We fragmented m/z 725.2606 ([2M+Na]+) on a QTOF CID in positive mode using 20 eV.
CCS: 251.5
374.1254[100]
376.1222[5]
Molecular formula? C17H22ClN3O3.
